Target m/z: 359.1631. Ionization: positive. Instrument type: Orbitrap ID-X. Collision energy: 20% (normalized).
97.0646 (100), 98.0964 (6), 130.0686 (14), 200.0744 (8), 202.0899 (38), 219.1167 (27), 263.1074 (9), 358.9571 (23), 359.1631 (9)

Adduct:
[M+H]+
Determine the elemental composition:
C16H26N2O5S
Note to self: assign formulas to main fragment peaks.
263.1074 C10H19N2O4S+, 219.1167 C9H19N2O2S+, 202.0899 C9H16NO2S+, 130.0686 C6H12NS+, 97.0646 C6H9O+
